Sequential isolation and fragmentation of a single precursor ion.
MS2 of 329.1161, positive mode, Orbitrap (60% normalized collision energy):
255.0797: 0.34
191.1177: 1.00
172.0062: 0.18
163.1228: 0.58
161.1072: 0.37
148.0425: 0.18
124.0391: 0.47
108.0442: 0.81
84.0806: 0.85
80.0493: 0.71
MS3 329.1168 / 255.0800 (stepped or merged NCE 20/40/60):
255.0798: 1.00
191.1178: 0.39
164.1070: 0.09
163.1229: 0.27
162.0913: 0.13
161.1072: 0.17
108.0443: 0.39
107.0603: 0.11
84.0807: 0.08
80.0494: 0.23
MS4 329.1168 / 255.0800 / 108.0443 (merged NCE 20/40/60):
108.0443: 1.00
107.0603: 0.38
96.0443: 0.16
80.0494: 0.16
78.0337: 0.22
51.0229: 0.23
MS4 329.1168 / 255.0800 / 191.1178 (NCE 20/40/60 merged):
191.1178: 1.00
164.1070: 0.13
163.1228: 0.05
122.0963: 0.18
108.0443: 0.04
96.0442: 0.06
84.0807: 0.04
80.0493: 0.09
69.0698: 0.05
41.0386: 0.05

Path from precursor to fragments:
C14H21N2O5S+, minus C3H6O2 gives C11H15N2O3S+, minus C5H9NO2S gives C6H6NO+
Fragmented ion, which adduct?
[M+H]+
Which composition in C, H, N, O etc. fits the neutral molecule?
C14H20N2O5S
Q: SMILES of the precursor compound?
CCOC(=O)Cn1cc(S(=O)(=O)N2CCCCC2)ccc1=O
Compound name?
ETHYL 2-[2-OXO-5-(PIPERIDINE-1-SULFONYL)-1,2-DIHYDROPYRIDIN-1-YL]ACETATE
